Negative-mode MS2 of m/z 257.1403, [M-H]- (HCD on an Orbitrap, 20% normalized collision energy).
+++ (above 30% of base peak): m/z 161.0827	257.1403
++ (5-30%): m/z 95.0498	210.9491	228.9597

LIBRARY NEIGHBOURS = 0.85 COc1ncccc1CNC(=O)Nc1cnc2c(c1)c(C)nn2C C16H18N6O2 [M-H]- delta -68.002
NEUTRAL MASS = 258.1481
FORMULA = C14H18N4O
SMILES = Cc1nn(C)c2ncc(NC(=O)C3CC3(C)C)cc12
